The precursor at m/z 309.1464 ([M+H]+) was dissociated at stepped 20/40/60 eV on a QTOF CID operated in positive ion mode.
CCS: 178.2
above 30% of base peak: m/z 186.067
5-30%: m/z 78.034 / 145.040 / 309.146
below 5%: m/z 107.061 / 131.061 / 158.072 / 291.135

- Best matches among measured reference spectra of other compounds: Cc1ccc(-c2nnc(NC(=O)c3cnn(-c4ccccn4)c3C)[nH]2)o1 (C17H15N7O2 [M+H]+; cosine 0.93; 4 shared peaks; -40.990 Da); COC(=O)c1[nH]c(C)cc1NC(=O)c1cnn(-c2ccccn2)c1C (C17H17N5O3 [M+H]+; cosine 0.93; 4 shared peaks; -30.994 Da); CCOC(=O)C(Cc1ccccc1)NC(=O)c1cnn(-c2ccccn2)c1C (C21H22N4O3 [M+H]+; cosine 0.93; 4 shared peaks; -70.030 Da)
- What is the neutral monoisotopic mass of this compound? 308.1386
- Composition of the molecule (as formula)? C16H16N6O
- Precursor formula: C16H17N6O+
- Give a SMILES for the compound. Cc1c(C(=O)NC2(c3ncc[nH]3)CC2)cnn1-c1ccccn1
